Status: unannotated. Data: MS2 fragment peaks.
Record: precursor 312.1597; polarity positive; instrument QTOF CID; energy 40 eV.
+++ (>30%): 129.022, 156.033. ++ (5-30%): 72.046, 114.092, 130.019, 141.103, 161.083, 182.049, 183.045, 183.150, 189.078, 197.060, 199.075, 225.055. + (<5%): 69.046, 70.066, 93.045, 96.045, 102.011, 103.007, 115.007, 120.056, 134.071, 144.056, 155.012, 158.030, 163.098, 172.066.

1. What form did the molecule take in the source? [M+H]+
2. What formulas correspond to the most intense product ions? 225.055 C9H10ClN4O+, 199.075 C8H12ClN4+, 156.033 C6H7ClN3+, 141.103 C7H13N2O+, 72.046 C3H6NO+
3. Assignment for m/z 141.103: C7H13N2O+
4. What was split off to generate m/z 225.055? C5H13N
5. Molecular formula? C14H22ClN5O
6. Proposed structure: CCN(C(=O)N1CCN(c2ncncc2Cl)CC1)C(C)C
